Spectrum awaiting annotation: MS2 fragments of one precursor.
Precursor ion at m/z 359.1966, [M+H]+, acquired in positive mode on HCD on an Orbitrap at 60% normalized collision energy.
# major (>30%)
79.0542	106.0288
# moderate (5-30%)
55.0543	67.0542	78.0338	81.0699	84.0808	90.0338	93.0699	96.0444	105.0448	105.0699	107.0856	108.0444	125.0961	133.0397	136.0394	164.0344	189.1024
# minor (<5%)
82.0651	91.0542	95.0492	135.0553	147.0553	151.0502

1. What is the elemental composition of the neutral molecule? C20H26N2O4
2. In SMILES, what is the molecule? COC(=O)c1ccnc(C(=O)N2CC(C)(C)OC3(CC4CCC3C4)C2)c1
